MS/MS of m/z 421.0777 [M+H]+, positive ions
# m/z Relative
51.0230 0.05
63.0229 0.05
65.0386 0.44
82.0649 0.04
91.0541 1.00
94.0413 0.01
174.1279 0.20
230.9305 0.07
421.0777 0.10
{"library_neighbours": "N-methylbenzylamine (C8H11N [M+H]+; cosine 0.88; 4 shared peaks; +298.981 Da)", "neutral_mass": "420.0699", "formula": "C19H21IN2O", "fragments": "230.9305 C7H4IO+, 174.1279 C12H16N+, 91.0541 C7H7+, 65.0386 C5H5+, 51.0230 C4H3+", "name": "4-IBP", "smiles": "O=C(NC1CCN(Cc2ccccc2)CC1)c1ccc(I)cc1", "instrument": "Orbitrap ID-X, MSn scans merged into one pseudo-MS2", "collision_energy": "stepped or merged NCE 20/40/45/60"}
